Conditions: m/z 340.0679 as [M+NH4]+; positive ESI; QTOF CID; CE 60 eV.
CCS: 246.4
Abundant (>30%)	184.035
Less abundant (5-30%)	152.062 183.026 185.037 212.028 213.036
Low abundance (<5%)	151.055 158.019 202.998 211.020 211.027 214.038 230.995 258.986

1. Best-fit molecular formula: C15H14O4S2
2. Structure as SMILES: CCS(=O)(=O)c1ccc(Sc2ccccc2C(=O)O)cc1
